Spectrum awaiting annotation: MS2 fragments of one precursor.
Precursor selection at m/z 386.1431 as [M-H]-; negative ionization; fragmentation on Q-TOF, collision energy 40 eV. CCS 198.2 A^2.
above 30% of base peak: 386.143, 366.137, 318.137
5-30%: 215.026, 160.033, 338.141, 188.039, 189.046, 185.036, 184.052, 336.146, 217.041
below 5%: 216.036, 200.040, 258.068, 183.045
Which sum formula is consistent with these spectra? C19H19F2N5O2
Key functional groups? amide, benzene ring, pyrrolidine, pyrazole
Top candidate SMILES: Cn1cc(C2CCN(C(=O)c3c[nH]nc3-c3cccc(OC(F)F)c3)C2)cn1
